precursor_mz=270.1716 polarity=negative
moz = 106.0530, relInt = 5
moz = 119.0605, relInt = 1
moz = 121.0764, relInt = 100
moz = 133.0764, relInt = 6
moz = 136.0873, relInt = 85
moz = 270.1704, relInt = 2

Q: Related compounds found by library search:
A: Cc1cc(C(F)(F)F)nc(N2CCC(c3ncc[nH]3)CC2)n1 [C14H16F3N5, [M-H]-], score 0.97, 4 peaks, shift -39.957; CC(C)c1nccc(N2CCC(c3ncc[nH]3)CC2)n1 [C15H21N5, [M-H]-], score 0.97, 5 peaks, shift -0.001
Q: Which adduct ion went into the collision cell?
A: [M-H]-
Q: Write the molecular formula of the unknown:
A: C15H21N5
Q: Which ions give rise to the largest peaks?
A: 136.0873 C7H10N3-, 133.0764 C8H9N2-, 121.0764 C7H9N2-, 106.0530 C6H6N2-
Q: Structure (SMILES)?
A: CCc1cc(N2CCC(c3ncc[nH]3)CC2)nc(C)n1
Q: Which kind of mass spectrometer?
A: Orbitrap ID-X
Q: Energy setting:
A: NCE 45%
